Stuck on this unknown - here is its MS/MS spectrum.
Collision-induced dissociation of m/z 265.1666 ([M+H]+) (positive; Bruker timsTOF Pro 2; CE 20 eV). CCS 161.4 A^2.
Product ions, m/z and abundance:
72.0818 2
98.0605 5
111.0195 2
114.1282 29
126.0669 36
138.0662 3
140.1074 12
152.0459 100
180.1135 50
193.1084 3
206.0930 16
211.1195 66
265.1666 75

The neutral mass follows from [M+H]+ as 265.1666 - 1.0073 = 264.1593 Da.
Tolerance 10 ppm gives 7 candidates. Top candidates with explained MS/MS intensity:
C10H21FN4O3 -1.7 ppm, 14%
C13H20N4O2 +2.6 ppm, 99%
C11H25N2O3P -3.6 ppm, 14%
C13H28OS2 +4.4 ppm, 21%
The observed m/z 152.0459 matches C6H6N3O2+, which is contained in C13H20N4O2 and absent from C13H28OS2.
Fragment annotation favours C13H20N4O2, with a +2.6 ppm error and RDBE of 6.
Top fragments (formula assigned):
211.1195 C9H15N4O2+, loss of C4H6
206.0930 C10H12N3O2+, loss of C3H9N
152.0459 C6H6N3O2+, loss of C7H15N
140.1074 C8H14NO+, loss of C5H7N3O
126.0669 C5H8N3O+, loss of C8H13NO
114.1282 C7H16N+, loss of C6H5N3O2
98.0605 C5H8NO+, loss of C8H13N3O
Each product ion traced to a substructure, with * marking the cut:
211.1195 *N(CCC)C(=O)Nc1cc(OC)ncn1
152.0459 *C(=O)Nc1cc(OC)ncn1
140.1074 *C(=O)N(CCC)CC1CC1
126.0669 *Nc1cc(OC)ncn1
Formula C13H20N4O2 - structure CCCN(CC1CC1)C(=O)Nc1cc(OC)ncn1.
